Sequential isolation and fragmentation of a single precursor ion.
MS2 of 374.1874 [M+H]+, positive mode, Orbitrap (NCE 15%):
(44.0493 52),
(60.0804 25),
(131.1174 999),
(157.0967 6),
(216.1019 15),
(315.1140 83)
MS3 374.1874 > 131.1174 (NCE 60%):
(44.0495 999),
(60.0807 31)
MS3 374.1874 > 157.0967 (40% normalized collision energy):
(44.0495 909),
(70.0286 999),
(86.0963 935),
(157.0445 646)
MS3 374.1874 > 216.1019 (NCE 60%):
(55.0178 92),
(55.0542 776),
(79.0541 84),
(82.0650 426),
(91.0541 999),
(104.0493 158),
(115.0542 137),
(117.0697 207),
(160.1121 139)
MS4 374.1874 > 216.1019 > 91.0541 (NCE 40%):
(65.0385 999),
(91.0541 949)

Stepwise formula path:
C20H25FN3O3+ -(C14H10FNO2)-> C6H15N2O+
C20H25FN3O3+ -(C13H12FNO)-> C7H13N2O2+
1. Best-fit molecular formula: C20H24FN3O3
2. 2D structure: CCCNC(=O)C(C)NC(=O)NCc1cccc(Oc2ccccc2F)c1
3. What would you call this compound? 2-[({[3-(2-fluorophenoxy)phenyl]methyl}carbamoyl)amino]-N-propylpropanamide
